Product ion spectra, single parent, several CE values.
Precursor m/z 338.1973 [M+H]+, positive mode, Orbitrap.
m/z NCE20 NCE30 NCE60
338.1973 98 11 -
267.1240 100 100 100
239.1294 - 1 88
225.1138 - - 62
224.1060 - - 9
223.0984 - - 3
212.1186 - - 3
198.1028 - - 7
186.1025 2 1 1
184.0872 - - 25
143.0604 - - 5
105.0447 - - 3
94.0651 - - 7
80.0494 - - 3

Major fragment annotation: 267.1240 C15H15N4O+; 239.1294 C14H15N4+; 225.1138 C13H13N4+; 184.0872 C11H10N3+
Which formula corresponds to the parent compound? C19H23N5O
Structure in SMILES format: Cc1nc(-c2cccnc2)nc2c1CCC(=O)N2CCN1CCCC1
Identify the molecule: 4-METHYL-2-(PYRIDIN-3-YL)-8-[2-(PYRROLIDIN-1-YL)ETHYL]-5H,6H,7H,8H-PYRIDO[2,3-D]PYRIMIDIN-7-ONE
